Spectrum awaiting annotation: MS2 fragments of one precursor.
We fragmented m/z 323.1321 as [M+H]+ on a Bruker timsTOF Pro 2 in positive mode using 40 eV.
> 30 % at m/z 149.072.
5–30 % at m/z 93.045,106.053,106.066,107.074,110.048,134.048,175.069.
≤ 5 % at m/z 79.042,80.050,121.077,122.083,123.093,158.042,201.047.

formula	C15H16F2N4O2
smiles	CC(NC(=O)Nc1cccc(OCC(F)F)n1)c1ccncc1
